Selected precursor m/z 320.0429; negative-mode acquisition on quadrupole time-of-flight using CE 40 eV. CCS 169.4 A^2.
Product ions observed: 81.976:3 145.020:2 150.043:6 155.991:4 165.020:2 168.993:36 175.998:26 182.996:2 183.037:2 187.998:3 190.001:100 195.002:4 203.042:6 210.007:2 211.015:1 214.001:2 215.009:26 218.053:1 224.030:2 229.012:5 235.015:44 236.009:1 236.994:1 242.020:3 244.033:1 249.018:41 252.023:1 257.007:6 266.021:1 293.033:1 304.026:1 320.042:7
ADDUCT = [M-H]-
FORMULA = C13H9F2N5OS
SMILES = Cn1nncc1C(=O)Nc1nc(-c2cc(F)ccc2F)cs1
